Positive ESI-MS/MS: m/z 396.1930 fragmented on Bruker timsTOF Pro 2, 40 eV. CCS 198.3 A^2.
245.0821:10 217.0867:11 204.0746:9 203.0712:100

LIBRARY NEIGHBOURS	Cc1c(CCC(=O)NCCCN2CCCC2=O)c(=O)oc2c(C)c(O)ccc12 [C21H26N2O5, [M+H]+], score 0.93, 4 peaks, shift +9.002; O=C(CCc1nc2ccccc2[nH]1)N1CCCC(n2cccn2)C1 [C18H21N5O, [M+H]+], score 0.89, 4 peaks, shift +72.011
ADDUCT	[M+H]+
FORMULA	C22H25N3O4
FRAGMENTS	245.0821 C14H13O4+; 217.0867 C13H13O3+; 203.0712 C12H11O3+
SMILES	COc1ccc2c(C)c(CCC(=O)N3CCCCC3c3cn[nH]c3)c(=O)oc2c1
